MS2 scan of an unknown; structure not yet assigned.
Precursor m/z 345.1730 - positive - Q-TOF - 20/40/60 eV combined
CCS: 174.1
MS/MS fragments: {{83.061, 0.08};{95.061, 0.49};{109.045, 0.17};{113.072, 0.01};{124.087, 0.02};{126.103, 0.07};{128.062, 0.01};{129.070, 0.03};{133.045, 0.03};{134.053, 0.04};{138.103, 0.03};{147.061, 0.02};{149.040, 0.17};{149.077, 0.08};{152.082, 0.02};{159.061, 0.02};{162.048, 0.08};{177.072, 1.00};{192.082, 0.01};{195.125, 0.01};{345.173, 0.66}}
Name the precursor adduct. [M+H]+. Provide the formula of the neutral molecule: C18H21FN4O2. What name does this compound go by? 1-[1-(5-fluoro-3-methyl-1-benzofuran-2-yl)ethyl]-3-methyl-3-[(1-methyl-1H-pyrazol-4-yl)methyl]urea. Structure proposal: Cc1c(C(C)NC(=O)N(C)Cc2cnn(C)c2)oc2ccc(F)cc12.
